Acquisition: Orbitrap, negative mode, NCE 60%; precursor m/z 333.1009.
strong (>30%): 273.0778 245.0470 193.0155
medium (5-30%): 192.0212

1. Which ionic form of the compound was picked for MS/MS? [M-H]-
2. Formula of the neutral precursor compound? C17H19ClN2O3
3. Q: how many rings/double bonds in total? 9
4. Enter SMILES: COC(=O)c1c(NC2CCCCC2)c2cccc(Cl)c2[nH]c1=O
5. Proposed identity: METHYL 8-CHLORO-4-(CYCLOHEXYLAMINO)-2-OXO-1,2-DIHYDROQUINOLINE-3-CARBOXYLATE
